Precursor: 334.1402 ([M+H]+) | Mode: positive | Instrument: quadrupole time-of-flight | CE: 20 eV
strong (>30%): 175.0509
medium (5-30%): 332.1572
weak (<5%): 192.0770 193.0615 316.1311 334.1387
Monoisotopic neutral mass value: 333.1325
PRECURSOR_FORMULA: C16H20N3O5+
Peak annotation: 192.0770 C9H10N3O2+; 175.0509 C9H7N2O2+
Composition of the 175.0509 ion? C9H7N2O2+
Loss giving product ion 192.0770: C7H10O3
Which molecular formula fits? C16H19N3O5
Rings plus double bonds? 9
Functional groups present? carboxylic acid; amide; benzene ring; imidazole
Top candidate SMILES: Cn1c(=O)[nH]c2ccc(C(=O)NC3(CC(=O)O)CCOCC3)cc21
